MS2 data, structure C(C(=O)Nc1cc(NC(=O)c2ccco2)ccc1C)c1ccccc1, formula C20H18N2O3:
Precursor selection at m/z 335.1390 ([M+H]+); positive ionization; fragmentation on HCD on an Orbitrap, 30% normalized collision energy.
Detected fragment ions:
91.0538:274;149.0705:357;185.0708:999;189.1024:58;217.0970:458;267.1129:479;317.1291:201;335.1393:406
